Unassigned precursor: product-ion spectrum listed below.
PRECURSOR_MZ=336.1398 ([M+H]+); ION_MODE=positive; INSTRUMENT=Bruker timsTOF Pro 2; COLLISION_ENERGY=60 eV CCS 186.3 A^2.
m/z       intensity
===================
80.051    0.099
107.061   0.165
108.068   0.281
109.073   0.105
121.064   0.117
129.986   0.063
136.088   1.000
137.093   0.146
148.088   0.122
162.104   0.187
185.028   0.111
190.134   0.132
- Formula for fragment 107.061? C6H7N2+
- Which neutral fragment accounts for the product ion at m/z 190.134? C5H4ClFN2
- Give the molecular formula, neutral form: C16H19ClFN5
- Compound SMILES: CCc1cc(N2CCC(Nc3ncc(Cl)cc3F)CC2)ncn1
- Compound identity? 5-chloro-N-[1-(6-ethylpyrimidin-4-yl)piperidin-4-yl]-3-fluoropyridin-2-amine
